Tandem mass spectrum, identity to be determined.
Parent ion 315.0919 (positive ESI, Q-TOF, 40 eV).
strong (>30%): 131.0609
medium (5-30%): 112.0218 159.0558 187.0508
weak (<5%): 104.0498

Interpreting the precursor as [M+H]+ gives M = 315.0919 - 1.0073, i.e. 314.0846 Da.
formula_candidates=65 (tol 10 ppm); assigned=C15H14N4O2S; error=+2.8 ppm; rdbe=11
Annotated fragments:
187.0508 C10H7N2O2+, loss of C5H8N2S
159.0558 C9H7N2O+, loss of C6H8N2OS
131.0609 C8H7N2+, loss of C7H8N2O2S
112.0218 C5H6NS+, loss of C10H9N3O2
Substructure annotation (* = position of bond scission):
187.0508 *C(=O)Cn1c(=O)cnc2ccccc21
159.0558 *Cn1c(=O)cnc2ccccc21
112.0218 *Cc1ncc(C)s1
Match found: C15H14N4O2S / O=C(Cn1c(=O)cnc2ccccc21)NCc1ncc(C)s1
Isomers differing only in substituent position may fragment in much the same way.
